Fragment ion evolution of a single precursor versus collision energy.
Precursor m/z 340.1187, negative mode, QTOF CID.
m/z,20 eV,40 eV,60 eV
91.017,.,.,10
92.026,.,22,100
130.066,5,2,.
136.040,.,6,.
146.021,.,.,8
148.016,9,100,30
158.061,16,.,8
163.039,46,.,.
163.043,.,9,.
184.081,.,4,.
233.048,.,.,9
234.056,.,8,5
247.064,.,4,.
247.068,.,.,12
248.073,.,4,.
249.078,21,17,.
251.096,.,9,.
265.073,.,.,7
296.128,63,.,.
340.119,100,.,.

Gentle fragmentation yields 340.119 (C19H18NO5-) as the main ion, while stronger fragmentation makes 92.026 (C6H4O-) the main ion.
ADDUCT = [M-H]-
FRAGMENTS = 296.128 C18H18NO3-, 163.039 C9H7O3-, 158.061 C10H8NO-, 148.016 C8H4O3-, 92.026 C6H4O-, 91.017 C6H3O-
FORMULA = C19H19NO5
SMILES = COc1ccc(OC)c(C(=O)N2CCc3c(cccc3C(=O)O)C2)c1
